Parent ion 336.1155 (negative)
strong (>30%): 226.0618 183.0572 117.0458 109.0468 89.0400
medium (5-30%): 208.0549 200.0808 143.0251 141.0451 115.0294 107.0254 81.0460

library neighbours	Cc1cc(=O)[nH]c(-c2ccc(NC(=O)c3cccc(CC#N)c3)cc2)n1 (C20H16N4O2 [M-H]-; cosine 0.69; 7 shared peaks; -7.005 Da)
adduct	[M-H]-
neutral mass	337.1227
formula	C19H16FN3O2
fragments	226.0618 C12H8N3O2-, 141.0451 C9H5N2-, 109.0468 C7H6F-, 107.0254 C5H3N2O-, 89.0400 C7H5-
smiles	Cc1cc(=O)[nH]c(-c2ccc(NC(=O)c3cc(F)ccc3C)cc2)n1
instrument	Bruker timsTOF Pro 2
collision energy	60 eV
ccs	185.6
